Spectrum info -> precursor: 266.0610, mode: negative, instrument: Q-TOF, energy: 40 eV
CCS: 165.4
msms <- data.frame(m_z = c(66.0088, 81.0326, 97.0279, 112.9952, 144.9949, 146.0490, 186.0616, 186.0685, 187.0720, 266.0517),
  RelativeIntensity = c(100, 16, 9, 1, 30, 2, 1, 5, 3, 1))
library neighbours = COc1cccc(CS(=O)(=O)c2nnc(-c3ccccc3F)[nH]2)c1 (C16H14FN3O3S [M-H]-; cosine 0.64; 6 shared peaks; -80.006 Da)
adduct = [M-H]-
formula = C11H13N3O3S
smiles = [nH]1c(C)nnc1S(=O)(=O)Cc1cccc(OC)c1
name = 3-[(3-methoxyphenyl)methanesulfonyl]-5-methyl-4H-1,2,4-triazole
